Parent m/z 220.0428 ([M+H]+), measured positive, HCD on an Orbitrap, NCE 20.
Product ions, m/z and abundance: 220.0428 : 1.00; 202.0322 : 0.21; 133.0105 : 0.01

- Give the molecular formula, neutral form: C11H9NO2S
- Molecular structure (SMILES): c1(C(=O)O)nc(C)sc1-c1ccccc1
